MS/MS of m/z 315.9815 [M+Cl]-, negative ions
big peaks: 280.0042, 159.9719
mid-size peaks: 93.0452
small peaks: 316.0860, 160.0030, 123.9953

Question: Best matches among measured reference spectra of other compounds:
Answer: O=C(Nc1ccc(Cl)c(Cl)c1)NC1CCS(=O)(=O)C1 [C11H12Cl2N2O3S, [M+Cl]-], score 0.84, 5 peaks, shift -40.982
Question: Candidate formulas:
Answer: C13H6F3NOS (-0.4 ppm), C7H14ClF2NO2S2 (-0.6 ppm), C12H9Cl2N3O (-0.6 ppm), C7H8FN3O6S (+1.1 ppm), C9H12ClNO5S (-1.3 ppm); 23 CHNOPSFCl formulas within 5 ppm
Question: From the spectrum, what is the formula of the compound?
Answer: C12H9Cl2N3O
Question: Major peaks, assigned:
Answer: 280.0042 C12H8Cl2N3O-; 159.9719 C6H4Cl2N-; 123.9953 C6H3ClN-; 93.0452 C5H5N2-
Question: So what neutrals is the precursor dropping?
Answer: ClH (hydrogen chloride) to 280.0042
Question: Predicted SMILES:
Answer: O=C(Nc1cccnc1)Nc1cc(Cl)ccc1Cl
Question: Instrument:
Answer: Orbitrap ID-X
Question: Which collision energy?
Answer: merged NCE 15/20/60
